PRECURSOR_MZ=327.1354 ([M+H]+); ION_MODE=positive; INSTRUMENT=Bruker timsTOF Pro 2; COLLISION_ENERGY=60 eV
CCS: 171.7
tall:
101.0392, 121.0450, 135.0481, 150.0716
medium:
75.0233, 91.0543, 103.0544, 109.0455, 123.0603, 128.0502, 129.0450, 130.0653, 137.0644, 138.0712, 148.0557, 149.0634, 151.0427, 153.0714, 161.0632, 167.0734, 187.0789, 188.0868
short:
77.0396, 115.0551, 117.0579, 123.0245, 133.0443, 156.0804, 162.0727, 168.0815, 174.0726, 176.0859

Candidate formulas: C9H23N6O3PS (-2.7 ppm), C18H18N2O4 (+4.5 ppm), C12H23FN2O5S (-9.3 ppm); 54 CHNOPSFCl formulas within 10 ppm. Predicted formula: C18H18N2O4. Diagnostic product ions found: 91.0543 = benzyl/tropylium, 77.0396 = phenyl. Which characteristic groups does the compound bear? carboxylic acid, amide, benzene ring, pyridine. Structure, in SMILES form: Cc1ccn(CC(=O)N2CCc3ccccc3C2C(=O)O)c(=O)c1.
